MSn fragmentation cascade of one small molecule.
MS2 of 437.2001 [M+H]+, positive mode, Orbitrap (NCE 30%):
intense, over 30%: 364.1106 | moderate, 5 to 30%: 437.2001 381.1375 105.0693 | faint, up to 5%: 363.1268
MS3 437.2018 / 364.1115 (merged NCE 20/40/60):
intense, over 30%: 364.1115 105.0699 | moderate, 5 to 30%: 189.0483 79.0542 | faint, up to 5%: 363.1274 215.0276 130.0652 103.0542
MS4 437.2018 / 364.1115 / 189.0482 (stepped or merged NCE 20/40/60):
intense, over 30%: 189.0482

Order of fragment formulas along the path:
C24H29N4O2S+, minus C4H11N gives C20H18N3O2S+, minus C10H9NO2 gives C10H9N2S+
1. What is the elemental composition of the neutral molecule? C24H28N4O2S
2. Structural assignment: Cc1ccc(CNC(=O)c2ccc(-n3ccnc3SCC(=O)NC(C)(C)C)cc2)cc1
